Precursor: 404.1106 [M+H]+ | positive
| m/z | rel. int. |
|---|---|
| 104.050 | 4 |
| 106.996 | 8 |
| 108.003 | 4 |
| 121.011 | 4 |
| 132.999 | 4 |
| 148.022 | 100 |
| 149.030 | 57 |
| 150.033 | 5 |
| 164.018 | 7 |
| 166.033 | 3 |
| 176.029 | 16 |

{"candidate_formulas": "C10H21F4N3O7S (-0.8 ppm), C19H21N3O3S2 (+2.2 ppm), C24H15F2NO3 (+3.3 ppm), C17H20F3N3OS2 (+8.3 ppm), C15H22F4NO3PS (+9.7 ppm); 172 CHNOPSFCl formulas within 10 ppm", "formula": "C19H21N3O3S2", "precursor_ion": "C19H22N3O3S2+", "fragments": "149.030 C8H7NS+; 148.022 C8H6NS+; 132.999 C7H3NS+", "smiles": "CCc1ccccc1NC(=O)CN(C)S(=O)(=O)c1ccc2nc(C)sc2c1", "instrument": "Bruker timsTOF Pro 2", "collision_energy": "60 eV", "ccs": "197.3"}
